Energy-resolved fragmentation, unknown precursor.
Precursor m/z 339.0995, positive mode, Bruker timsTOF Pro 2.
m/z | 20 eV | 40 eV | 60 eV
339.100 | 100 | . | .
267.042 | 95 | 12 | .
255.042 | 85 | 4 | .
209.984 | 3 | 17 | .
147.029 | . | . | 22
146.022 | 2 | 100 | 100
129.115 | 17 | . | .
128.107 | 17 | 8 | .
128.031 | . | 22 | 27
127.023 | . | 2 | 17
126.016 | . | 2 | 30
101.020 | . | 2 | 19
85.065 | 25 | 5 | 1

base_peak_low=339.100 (C13H18F3N2O3S+); base_peak_high=146.022 (C6H3F3N+)
Adduct: [M+H]+
Fragments: 267.042 C9H10F3N2O2S+; 255.042 C8H10F3N2O2S+; 209.984 C6H3F3NO2S+; 146.022 C6H3F3N+; 129.115 C7H15NO+; 128.107 C7H14NO+; 85.065 C5H9O+
Formula: C13H17F3N2O3S
Smiles: C(F)(F)(F)c1ccc(S(=O)(=O)N(CC)CC2CCCO2)cn1
Name: N-ethyl-N-[(oxolan-2-yl)methyl]-6-(trifluoromethyl)pyridine-3-sulfonamide
